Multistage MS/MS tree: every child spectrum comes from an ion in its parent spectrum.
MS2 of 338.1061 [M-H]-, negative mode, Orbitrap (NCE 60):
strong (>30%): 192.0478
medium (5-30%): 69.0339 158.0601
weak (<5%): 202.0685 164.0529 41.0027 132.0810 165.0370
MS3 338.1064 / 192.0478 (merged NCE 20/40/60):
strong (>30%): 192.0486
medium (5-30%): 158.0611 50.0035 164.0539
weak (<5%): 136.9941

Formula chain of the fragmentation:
C16H20NO5S-, minus C6H10O4 gives C10H10NOS-
FORMULA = C16H21NO5S
SMILES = C(CCC(=O)O)C(=O)Nc1sc2c(c1C(=O)OC)CCCCC2
NAME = 5-{[3-(methoxycarbonyl)-5,6,7,8-tetrahydro-4H-cyclohepta[b]thien-2-yl]amino}-5-oxopentanoic acid
